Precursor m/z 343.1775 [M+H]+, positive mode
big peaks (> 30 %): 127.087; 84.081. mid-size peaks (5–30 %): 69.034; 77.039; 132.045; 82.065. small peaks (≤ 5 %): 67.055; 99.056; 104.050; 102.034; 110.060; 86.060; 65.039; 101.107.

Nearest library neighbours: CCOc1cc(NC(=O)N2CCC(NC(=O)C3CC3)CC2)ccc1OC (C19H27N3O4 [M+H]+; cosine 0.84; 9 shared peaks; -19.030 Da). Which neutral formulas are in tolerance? C18H22N4O3 (+3.0 ppm), C14H28ClFN2O4 (-5.7 ppm), C13H31ClN4S2 (+6.9 ppm); 46 CHNOPSFCl formulas within 10 ppm. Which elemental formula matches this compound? C18H22N4O3. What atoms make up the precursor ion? C18H23N4O3+. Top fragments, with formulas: 127.087 C6H11N2O+, 84.081 C5H10N+, 69.034 C4H5O+. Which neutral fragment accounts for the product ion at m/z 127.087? C12H12N2O2. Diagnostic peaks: 84.081 = tetrahydropyridinium (piperidine type), 77.039 = phenyl. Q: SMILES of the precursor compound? O=C(NC1CCN(C(=O)NCc2noc3ccccc23)CC1)C1CC1. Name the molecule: N-[(1,2-benzoxazol-3-yl)methyl]-4-cyclopropaneamidopiperidine-1-carboxamide. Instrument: Bruker timsTOF Pro 2. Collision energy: 60 eV. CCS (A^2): 180.4.
